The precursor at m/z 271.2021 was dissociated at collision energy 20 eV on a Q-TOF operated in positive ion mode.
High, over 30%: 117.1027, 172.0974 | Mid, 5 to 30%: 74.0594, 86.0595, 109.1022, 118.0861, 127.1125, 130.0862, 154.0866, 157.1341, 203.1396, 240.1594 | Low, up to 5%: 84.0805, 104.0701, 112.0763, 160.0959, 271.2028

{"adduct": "[M+H]+", "formula": "C14H26N2O3", "smiles": "CCC(OC1CCCC1)C(=O)N(C)CCC(=O)NC", "name": "2-(cyclopentyloxy)-N-methyl-N-[2-(methylcarbamoyl)ethyl]butanamide"}
